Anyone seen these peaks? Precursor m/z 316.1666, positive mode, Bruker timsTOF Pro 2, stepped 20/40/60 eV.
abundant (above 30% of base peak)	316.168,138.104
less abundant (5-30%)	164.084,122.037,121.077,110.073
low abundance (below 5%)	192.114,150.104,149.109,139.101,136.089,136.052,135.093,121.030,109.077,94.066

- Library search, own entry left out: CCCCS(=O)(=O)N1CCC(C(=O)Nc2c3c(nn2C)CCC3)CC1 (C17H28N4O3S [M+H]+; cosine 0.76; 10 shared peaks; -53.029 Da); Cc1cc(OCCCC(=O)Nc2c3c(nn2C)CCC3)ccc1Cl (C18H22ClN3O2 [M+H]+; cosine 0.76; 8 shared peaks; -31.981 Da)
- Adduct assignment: [M+H]+
- So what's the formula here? C17H21N3O3
- Structural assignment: C(COc1ccccc1OC)C(=O)Nc1c2c(nn1C)CCC2
- Give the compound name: 3-(2-methoxyphenoxy)-N-{2-methyl-2H,4H,5H,6H-cyclopenta[c]pyrazol-3-yl}propanamide
